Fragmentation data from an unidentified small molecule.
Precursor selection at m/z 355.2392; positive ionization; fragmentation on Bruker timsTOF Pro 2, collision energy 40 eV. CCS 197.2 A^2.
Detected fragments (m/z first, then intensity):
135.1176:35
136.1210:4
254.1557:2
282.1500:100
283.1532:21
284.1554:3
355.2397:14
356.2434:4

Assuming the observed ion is [M+H]+, M is 355.2392 - 1.0073 = 354.2319 Da.
Formula: C22H30N2O2, +3.4 ppm, RDBE 9 (one of 29 candidates at 10 ppm).
Going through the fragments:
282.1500 C18H20NO2+, loss of diethylamine (C4H11N)
135.1176 C10H15+, loss of C12H16N2O2
Conclusion: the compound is CCN(CC)C(=O)c1cccc(NC(=O)C23CC4CC(CC(C4)C2)C3)c1, formula C22H30N2O2.
